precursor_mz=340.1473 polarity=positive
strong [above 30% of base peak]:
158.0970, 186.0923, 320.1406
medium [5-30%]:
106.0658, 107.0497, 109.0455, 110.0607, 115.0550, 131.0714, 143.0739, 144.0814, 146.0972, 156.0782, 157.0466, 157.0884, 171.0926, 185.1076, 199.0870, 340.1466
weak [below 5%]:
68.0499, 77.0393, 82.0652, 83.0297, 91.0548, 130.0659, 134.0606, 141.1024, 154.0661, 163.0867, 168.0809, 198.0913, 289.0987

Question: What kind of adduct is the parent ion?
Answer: [M+H]+
Question: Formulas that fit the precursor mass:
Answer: C16H19F2N3O3 (+1.7 ppm), C10H21N5O8 (+3.0 ppm), C16H22FN3O2S (-4.9 ppm); 48 CHNOPSFCl formulas within 10 ppm
Question: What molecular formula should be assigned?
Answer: C16H19F2N3O3
Question: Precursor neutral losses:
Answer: FH (hydrogen fluoride) to 320.1406
Question: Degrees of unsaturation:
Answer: 8
Question: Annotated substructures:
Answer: urea; benzene ring
Question: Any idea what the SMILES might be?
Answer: Cc1noc(C)c1CN(C)C(=O)NCc1cccc(OC(F)F)c1
Question: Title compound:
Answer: 1-{[3-(difluoromethoxy)phenyl]methyl}-3-[(3,5-dimethyl-1,2-oxazol-4-yl)methyl]-3-methylurea
Question: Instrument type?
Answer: Bruker timsTOF Pro 2
Question: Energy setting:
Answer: 20/40/60 eV combined
Question: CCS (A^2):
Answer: 166.5
